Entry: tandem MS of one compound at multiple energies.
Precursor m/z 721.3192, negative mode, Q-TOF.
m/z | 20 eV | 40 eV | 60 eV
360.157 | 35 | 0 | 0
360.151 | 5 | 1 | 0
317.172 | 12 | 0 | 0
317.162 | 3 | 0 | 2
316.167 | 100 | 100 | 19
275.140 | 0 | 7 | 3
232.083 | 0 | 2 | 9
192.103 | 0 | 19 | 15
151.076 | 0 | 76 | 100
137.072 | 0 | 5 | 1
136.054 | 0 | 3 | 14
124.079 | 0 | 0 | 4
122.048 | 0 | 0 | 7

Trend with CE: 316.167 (C17H22N3O3-) dominant early, 151.076 (C9H11O2-) dominant late.
State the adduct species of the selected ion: [2M-H]-. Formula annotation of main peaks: 360.157 C18H22N3O5-; 316.167 C17H22N3O3-; 192.103 C11H14NO2-; 151.076 C9H11O2-; 136.054 C6H6N3O-. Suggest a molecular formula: C18H23N3O5. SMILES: COc1cc(OC)cc(C(C(=O)O)N2CCCC(c3nc(C)no3)C2)c1.
